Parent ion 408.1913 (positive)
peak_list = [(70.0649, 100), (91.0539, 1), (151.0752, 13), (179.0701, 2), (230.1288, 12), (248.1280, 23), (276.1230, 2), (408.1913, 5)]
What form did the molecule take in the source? [M+H]+
Formula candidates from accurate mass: C23H25N3O4 (-1.2 ppm), C10H30ClN9O4S (+2.5 ppm), C19H32F2NO2PS (-4.7 ppm), C15H32ClF2N3O3S (+4.7 ppm), C21H24F3N3O2 (+4.8 ppm); 50 CHNOPSFCl formulas within 5 ppm
State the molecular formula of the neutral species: C23H25N3O4
Identify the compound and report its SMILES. COc1cc(CC(=O)N2CCCC2c2nc(-c3ccc(C)cc3)no2)cc(OC)c1
What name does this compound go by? 2-(3,5-DIMETHOXYPHENYL)-1-{2-[3-(4-METHYLPHENYL)-1,2,4-OXADIAZOL-5-YL]PYRROLIDIN-1-YL}ETHAN-1-ONE
Instrument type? Orbitrap ID-X
Collision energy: merged NCE 20/30/60
